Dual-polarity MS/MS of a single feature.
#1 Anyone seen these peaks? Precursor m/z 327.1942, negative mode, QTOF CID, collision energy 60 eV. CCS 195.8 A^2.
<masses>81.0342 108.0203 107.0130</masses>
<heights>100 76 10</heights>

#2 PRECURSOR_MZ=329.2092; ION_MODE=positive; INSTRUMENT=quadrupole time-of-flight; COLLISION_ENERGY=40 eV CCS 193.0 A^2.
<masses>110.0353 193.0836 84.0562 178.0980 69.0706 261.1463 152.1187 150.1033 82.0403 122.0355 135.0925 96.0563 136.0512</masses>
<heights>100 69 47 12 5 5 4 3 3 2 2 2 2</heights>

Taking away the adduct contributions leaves 328.2015 from 327.1942 as [M-H]-, 328.2019 from 329.2092 as [M+H]+.
Elemental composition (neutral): C17H24N6O
Major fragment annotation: from the [M+H]+ precursor, 193.0836 C7H9N6O+; 178.0980 C9H12N3O+; 110.0353 C4H4N3O+; 84.0562 C3H6N3+; 69.0706 C5H9+
Tentative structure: CC(C1CC1)n1cc(NC(=O)Nc2cnn(C3CCCC3)c2)cn1
